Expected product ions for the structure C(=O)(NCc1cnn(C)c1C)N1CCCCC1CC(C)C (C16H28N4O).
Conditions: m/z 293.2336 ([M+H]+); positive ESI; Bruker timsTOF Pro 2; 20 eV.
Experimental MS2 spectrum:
#Peak m/z	int	Ion
97.077	0.51	C5H9N2+
109.077	0.11	C6H9N2+
142.160	0.10	C9H20N+
152.083	0.47	C7H10N3O+
168.139	0.18	C10H18NO+
197.166	0.05	C11H21N2O+
293.234	1.00	C16H29N4O+
